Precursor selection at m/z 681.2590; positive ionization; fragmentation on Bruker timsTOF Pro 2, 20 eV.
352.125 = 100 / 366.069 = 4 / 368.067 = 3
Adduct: [2M+Na]+
Neutral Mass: 329.1351
Formula: C15H18F3N3O2
